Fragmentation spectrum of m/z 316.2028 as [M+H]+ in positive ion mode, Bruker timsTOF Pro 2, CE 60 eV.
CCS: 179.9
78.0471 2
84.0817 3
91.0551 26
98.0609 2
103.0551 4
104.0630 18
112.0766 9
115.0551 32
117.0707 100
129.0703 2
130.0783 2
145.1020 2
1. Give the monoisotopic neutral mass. 315.1947
2. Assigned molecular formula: C18H25N3O2
3. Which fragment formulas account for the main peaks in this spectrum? 117.0707 C9H9+, 115.0551 C9H7+, 112.0766 C6H10NO+, 104.0630 C8H8+, 103.0551 C8H7+, 91.0551 C7H7+
4. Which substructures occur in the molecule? lactam; urea; benzene ring
5. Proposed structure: CN1CC(NC(=O)NCc2ccc(C3CCC3)cc2)CCC1=O
